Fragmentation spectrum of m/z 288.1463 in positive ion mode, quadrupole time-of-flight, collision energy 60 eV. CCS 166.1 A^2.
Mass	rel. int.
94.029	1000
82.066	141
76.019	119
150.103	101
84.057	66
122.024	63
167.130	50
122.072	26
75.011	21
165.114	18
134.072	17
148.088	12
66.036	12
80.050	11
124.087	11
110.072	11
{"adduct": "[M+H]+", "precursor_ion": "C14H18N5O2+", "formula": "C14H17N5O2", "rdbe": "9", "smiles": "Cn1cnnc1C1CCN(C(=O)c2cncc(O)c2)CC1", "name": "5-[4-(4-methyl-4H-1,2,4-triazol-3-yl)piperidine-1-carbonyl]pyridin-3-ol"}
